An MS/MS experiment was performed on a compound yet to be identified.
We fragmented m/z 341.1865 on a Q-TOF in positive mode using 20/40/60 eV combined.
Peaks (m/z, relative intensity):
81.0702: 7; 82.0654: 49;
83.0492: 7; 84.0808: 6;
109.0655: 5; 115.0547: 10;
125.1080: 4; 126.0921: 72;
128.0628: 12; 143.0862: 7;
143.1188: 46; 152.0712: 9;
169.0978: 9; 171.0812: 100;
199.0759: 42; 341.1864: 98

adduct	[M+H]+
formula	C20H24N2O3
smiles	NC(=O)CC1CCN(C(=O)Cc2coc3cc4c(cc23)CCC4)CC1
name	2-[1-(2-{5H,6H,7H-indeno[5,6-b]furan-3-yl}acetyl)piperidin-4-yl]acetamide
